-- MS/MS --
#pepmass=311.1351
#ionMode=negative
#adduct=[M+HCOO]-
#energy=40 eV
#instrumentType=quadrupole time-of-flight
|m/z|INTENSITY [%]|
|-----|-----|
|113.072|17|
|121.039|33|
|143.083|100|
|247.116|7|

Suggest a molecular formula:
C12H18N4O3
What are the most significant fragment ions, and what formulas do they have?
143.083 C6H11N2O2-; 121.039 C6H5N2O-; 113.072 C5H9N2O-
Suggested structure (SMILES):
C1CN(C(=O)Cc2cnn(C)c2)C(C(N)=O)C(C)O1
